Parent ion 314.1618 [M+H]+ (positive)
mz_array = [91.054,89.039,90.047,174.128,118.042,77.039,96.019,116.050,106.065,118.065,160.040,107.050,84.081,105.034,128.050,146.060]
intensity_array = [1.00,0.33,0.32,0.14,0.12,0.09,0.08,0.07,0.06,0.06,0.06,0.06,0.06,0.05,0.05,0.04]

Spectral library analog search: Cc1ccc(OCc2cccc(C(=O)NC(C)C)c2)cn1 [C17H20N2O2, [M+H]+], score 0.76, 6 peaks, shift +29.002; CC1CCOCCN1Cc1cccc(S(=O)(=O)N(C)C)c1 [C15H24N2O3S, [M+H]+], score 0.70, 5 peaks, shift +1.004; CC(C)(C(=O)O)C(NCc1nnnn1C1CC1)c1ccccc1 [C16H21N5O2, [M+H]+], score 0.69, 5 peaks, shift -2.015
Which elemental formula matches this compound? C16H19N5O2
Output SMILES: O=C(NCc1ccc(C(=O)N2CCCCC2)cc1)c1c[nH]nn1
Which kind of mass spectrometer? Bruker timsTOF Pro 2
Which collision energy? 60 eV
Collision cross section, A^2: 182.5
